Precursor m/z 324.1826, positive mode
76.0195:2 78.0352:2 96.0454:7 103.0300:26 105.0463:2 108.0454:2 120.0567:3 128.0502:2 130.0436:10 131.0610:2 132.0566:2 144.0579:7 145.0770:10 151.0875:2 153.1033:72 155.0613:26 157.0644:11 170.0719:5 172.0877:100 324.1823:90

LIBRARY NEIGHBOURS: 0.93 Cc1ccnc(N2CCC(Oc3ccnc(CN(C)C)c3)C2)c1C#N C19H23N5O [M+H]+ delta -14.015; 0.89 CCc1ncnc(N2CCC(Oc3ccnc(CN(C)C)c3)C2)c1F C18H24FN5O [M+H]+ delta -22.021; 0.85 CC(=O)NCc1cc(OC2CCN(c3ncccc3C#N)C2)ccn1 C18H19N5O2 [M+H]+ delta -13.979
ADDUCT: [M+H]+
CANDIDATE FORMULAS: C18H21N5O (+2.2 ppm), C10H22F5N5O (+2.7 ppm), C14H29NO5S (-4.1 ppm), C10H25N7O3S (+4.2 ppm), C15H31ClNO2P (-8.6 ppm); 22 CHNOPSFCl formulas within 10 ppm
FORMULA: C18H21N5O
RDBE: 11
SMILES: CN(C)Cc1cc(OC2CCN(c3ncccc3C#N)C2)ccn1
INSTRUMENT: Bruker timsTOF Pro 2
COLLISION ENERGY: 20/40/60 eV combined
CCS: 175.7
